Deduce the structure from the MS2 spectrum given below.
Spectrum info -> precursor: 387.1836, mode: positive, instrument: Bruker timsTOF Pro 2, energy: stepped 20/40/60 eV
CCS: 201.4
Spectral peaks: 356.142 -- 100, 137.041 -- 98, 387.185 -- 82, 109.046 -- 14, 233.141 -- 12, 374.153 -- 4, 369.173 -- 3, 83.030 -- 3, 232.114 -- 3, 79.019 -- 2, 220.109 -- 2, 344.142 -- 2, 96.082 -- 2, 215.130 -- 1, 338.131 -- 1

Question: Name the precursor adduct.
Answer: [M+H]+
Question: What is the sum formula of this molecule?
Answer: C20H23FN4O3
Question: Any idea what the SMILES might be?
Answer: CNC(=O)c1cc2n(n1)CC1(CCN(C(=O)c3cc(C)ccc3F)CC1)OC2
